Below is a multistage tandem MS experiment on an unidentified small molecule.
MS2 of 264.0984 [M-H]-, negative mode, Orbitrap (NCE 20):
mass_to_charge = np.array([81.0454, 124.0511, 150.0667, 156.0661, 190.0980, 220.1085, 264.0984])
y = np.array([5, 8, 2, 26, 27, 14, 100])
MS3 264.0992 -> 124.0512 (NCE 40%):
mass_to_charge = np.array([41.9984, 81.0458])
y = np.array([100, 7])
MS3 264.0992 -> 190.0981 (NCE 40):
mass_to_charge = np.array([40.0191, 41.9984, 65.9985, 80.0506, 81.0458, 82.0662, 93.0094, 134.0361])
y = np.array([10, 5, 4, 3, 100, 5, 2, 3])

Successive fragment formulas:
C12H14N3O4- -(C7H8O3)-> C5H6N3O-
C12H14N3O4- -(C2H2O3)-> C10H12N3O-
1. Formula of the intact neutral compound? C12H15N3O4
2. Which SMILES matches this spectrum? Cc1[nH]ncc1C(=O)N1CC2COCC2(C(=O)O)C1
3. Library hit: rac-(3aR,6aR)-5-(5-methyl-1H-pyrazole-4-carbonyl)-hexahydro-1H-furo[3,4-c]pyrrole-3a-carboxylic acid
